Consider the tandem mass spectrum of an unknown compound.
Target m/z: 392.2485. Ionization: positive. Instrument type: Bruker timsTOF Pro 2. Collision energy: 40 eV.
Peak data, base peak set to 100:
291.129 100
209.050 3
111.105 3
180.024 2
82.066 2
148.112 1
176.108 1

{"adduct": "[M+H]+", "formula": "C20H33N5OS", "smiles": "CCN(CCC1CCN(Cc2cc(=O)n3nc(C)sc3n2)CC1)CC(C)C"}
